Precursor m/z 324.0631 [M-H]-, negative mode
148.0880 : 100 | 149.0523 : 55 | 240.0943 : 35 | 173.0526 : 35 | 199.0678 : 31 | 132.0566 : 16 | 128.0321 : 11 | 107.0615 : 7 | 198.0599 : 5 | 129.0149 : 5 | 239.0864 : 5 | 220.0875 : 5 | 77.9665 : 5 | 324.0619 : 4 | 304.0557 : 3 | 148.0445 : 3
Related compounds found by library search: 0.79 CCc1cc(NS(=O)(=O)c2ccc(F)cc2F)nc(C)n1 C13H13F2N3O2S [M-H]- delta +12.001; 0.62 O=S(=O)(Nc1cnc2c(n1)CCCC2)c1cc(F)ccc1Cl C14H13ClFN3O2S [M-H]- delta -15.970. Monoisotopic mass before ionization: 325.0697. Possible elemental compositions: C8H19Cl2F2N5S (-0.8 ppm), C14H13F2N3O2S (+2.2 ppm), C11H17ClF5NS (+4.1 ppm), C16H20ClNS2 (-6.7 ppm), C9H16N3O8P (+8.8 ppm); 75 CHNOPSFCl formulas within 10 ppm. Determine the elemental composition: C14H13F2N3O2S. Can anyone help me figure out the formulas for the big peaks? 148.0880 C8H10N3-; 132.0566 C7H6N3-; 107.0615 C6H7N2-. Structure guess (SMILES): Cc1nc(NS(=O)(=O)c2cc(F)ccc2F)cc(C2CC2)n1. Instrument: Bruker timsTOF Pro 2. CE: 40 eV. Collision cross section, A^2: 171.3.
